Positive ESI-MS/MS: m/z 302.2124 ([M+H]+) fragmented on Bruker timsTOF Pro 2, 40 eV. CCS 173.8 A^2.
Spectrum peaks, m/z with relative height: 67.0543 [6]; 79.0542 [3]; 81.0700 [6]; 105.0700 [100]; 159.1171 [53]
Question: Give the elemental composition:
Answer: C19H27NO2
Question: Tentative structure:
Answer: Cc1cccc(C2(C(=O)NC3CCC(CO)C3)CCCC2)c1
Question: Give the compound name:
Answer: N-[(1S,3R)-3-(hydroxymethyl)cyclopentyl]-1-(3-methylphenyl)cyclopentane-1-carboxamide
